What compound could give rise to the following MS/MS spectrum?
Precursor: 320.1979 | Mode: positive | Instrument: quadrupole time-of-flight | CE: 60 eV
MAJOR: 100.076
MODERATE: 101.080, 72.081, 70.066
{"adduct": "[M+H]+", "formula": "C17H25N3O3", "smiles": "CC(C)CNC(=O)c1ccccc1NC(=O)CN1CCOCC1", "name": "N-(2-methylpropyl)-2-[2-(morpholin-4-yl)acetamido]benzamide"}
